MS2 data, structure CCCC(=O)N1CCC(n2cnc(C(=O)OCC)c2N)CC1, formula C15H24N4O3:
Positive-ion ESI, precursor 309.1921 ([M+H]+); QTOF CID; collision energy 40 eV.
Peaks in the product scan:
# DOMINANT [over 30%]
84.0807 [C5H10N+]
# INTERMEDIATE [5 to 30%]
110.0352 [C4H4N3O+] / 154.1228 [C9H16NO+]
# MINOR [up to 5%]
82.0648 [C5H8N+] / 100.0760 [C5H10NO+] / 193.1084 [C9H13N4O+] / 263.1506 [C13H19N4O2+]
CCS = 181.2
